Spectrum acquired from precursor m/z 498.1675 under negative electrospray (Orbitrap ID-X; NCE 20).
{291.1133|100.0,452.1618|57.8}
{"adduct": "[M+HCOO]-", "neutral_mass": "453.1689", "formula": "C27H23N3O4", "neutral_losses": "CH2O2 (formic acid from the adduct) to 452.1618", "groups": "amide; imide; benzene ring", "smiles": "Cc1ccccc1NC(=O)C1CCc2ccccc2N1C(=O)c1ccc2c(c1)C(=O)N(C)C2=O"}
